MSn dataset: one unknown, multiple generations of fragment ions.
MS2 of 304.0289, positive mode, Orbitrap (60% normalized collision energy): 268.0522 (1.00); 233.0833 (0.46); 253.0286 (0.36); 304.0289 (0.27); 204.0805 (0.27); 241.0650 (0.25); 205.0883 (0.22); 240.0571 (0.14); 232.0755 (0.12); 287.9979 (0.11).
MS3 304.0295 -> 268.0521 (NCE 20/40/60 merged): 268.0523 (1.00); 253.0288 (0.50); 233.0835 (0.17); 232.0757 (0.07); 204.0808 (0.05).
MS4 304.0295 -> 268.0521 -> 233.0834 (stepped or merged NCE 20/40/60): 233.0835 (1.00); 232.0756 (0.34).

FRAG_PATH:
C16H12Cl2NO+ -(ClH)-> C16H11ClNO+ -(Cl)-> C16H11NO+
Adduct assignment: [M+H]+. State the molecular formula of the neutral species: C16H11Cl2NO. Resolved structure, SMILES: Cn1c(=O)c(-c2ccc(Cl)cc2)c(Cl)c2ccccc21.
